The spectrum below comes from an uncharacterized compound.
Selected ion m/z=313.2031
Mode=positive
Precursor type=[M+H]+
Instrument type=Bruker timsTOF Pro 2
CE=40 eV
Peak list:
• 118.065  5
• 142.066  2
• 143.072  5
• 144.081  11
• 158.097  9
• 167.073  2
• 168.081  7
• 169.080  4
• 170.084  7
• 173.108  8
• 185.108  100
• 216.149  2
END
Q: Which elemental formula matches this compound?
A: C18H24N4O
Q: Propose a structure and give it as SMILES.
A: Cc1nn(-c2ccccc2)c(C)c1CN(C)C(=O)NCC1CC1
Q: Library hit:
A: 3-(cyclopropylmethyl)-1-[(3,5-dimethyl-1-phenyl-1H-pyrazol-4-yl)methyl]-1-methylurea
